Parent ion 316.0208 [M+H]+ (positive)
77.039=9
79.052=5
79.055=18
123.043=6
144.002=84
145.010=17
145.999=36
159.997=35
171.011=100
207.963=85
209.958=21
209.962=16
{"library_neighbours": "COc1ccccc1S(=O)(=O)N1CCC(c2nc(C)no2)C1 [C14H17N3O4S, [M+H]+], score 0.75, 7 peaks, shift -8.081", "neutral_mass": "315.0132", "formula": "C13H11ClFNO3S", "diagnostic_ions": "77.039 = phenyl", "groups": "methoxy, aniline nitrogen, sulfonamide, benzene ring, aryl fluoride, aryl chloride", "smiles": "COc1ccccc1S(=O)(=O)Nc1ccc(F)c(Cl)c1", "instrument": "Bruker timsTOF Pro 2", "collision_energy": "20 eV", "ccs": "165.4"}
